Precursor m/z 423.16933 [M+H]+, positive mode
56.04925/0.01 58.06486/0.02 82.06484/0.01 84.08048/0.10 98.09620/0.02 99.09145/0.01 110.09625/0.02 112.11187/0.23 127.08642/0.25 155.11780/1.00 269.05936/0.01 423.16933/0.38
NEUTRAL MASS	422.1624
FORMULA	C19H26N4O5S
FRAGMENTS	155.11780 C8H15N2O+, 127.08642 C6H11N2O+, 112.11187 C7H14N+, 84.08048 C5H10N+
RDBE	9
SMILES	CCN1CCCC1CNC(=O)c1nc(CCS(=O)(=O)c2ccc(OC)cc2)no1
NAME	N-[(1-ETHYLPYRROLIDIN-2-YL)METHYL]-3-[2-(4-METHOXYBENZENESULFONYL)ETHYL]-1,2,4-OXADIAZOLE-5-CARBOXAMIDE
INSTRUMENT	Orbitrap ID-X
COLLISION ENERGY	stepped or merged NCE 20/30/60
